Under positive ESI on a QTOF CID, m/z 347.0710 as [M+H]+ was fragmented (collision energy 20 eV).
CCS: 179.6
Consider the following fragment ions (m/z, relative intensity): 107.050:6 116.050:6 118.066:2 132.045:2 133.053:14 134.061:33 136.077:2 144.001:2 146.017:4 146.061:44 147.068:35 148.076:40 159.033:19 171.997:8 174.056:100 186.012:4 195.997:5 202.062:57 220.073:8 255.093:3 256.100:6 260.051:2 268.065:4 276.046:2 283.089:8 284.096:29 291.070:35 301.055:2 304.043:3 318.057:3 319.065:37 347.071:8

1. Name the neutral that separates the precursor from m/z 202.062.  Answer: C6H5ClFN
2. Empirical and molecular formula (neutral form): C16H12ClFN4O2
3. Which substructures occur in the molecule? amide, methoxy, benzene ring, aryl fluoride, aryl chloride
4. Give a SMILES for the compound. COc1cccc(-n2cc(C(=O)Nc3cccc(F)c3Cl)nn2)c1
5. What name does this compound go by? N-(2-chloro-3-fluorophenyl)-1-(3-methoxyphenyl)-1H-1,2,3-triazole-4-carboxamide
